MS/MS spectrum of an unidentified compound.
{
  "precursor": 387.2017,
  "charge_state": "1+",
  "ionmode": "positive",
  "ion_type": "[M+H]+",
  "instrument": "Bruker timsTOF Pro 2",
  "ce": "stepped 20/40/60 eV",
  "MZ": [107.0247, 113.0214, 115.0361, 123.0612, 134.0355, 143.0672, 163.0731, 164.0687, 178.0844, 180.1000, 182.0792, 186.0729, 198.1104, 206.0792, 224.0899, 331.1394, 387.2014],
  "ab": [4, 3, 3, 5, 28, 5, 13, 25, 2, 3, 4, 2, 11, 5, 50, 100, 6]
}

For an [M+H]+ ion, the uncharged species has mass 387.2017 - 1.0073 = 386.1944 Da.
Formula: C18H25F3N4O2, +3.8 ppm, RDBE 7 (one of 76 candidates at 10 ppm).
The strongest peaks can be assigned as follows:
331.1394 C14H18F3N4O2+, loss of butene (C4H8)
224.0899 C9H13F3NO2+, loss of C9H13N3
206.0792 C9H11F3NO+, loss of C9H15N3O
198.1104 C8H15F3NO+, loss of C10H11N3O
182.0792 C7H11F3NO+, loss of C11H15N3O
164.0687 C7H9F3N+, loss of C11H17N3O2
163.0731 C8H10F3+, loss of C10H16N4O2
143.0672 C8H9F2+, loss of C10H17FN4O2
123.0612 C5H9F2O+, loss of C13H17FN4O
The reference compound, CC(C)(C)n1cc(C#N)cc1NC(=O)N1CCC(C(C)(O)C(F)(F)F)CC1, has the formula C18H25F3N4O2.
